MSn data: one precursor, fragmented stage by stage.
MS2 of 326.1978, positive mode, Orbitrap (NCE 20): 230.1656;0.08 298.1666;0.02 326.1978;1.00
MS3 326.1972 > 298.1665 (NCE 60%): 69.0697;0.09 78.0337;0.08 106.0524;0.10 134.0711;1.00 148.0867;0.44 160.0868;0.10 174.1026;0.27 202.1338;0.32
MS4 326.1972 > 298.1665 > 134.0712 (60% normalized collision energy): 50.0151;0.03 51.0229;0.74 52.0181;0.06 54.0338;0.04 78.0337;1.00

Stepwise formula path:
C18H24N5O+ -(C2H4)-> C16H20N5O+ -(C9H12N2O)-> C7H8N3+
Q: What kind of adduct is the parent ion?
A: [M+H]+
Q: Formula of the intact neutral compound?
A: C18H23N5O
Q: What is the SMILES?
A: c1cnc(OCC2CCN(c3cc(C4CCC4)ncn3)CC2)cn1
Q: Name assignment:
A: 4-cyclobutyl-6-{4-[(pyrazin-2-yloxy)methyl]piperidin-1-yl}pyrimidine
